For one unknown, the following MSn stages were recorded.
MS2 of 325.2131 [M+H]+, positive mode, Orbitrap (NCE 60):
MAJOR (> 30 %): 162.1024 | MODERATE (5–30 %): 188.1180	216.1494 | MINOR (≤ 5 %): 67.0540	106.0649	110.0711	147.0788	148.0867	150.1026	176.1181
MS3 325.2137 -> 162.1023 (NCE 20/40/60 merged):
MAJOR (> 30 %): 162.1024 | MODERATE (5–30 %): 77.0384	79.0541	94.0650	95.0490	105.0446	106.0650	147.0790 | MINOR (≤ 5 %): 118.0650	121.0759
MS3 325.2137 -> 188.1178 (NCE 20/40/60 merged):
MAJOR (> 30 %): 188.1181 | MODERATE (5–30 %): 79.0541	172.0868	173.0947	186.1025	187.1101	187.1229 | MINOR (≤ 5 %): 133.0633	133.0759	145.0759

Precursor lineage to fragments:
C18H25N6+ -(C9H13N3)-> C9H12N3+
C18H25N6+ -(C7H11N3)-> C11H14N3+
FORMULA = C18H24N6
SMILES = Cc1cc(NC2CCN(c3ncnc4c3CCCC4)CC2)ncn1
